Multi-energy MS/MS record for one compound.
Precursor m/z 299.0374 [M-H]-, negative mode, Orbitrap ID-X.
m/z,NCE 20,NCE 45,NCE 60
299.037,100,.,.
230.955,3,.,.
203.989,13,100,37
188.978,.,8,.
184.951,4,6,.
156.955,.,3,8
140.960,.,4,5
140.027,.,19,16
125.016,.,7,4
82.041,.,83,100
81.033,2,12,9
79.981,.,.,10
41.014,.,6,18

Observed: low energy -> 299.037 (C11H12ClN4O2S-) base peak; high energy -> 82.041 (C3H4N3-) base peak.
{"fragments": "203.989 C7H7ClNO2S-, 82.041 C3H4N3-, 81.033 C3H3N3-, 79.981 H2NO2S-", "formula": "C11H13ClN4O2S", "smiles": "Cc1ccc(Cl)cc1S(=O)(=O)NCCc1ncn[nH]1"}
